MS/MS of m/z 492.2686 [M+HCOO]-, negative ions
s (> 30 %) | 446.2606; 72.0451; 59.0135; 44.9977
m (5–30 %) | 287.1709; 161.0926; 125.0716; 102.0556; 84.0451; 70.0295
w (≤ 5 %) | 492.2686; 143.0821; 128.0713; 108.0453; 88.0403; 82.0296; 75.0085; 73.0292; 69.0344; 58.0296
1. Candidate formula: C19H37N5O7
2. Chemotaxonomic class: Organooxygen compounds / Carbohydrates and carbohydrate conjugates
3. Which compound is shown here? sisomicin
4. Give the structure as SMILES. CNC1C(O)C(OC2C(N)CC(N)C(OC3OC(CN)=CCC3N)C2O)OCC1(C)O
5. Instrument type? Orbitrap ID-X, MSn scans merged into one pseudo-MS2
6. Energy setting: stepped or merged NCE 15/20/40/60
